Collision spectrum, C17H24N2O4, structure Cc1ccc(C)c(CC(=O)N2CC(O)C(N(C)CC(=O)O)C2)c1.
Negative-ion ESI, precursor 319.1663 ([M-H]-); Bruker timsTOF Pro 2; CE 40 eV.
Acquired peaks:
n          ProductMz  height
================================
1          173.0936   999
2          145.0654   913
3          119.0864   613
4          127.0870   431
5          84.0093    163
6          88.0407    105
7          129.1023   101
8          204.1036   77
9          174.0928   37
10         130.0422   36
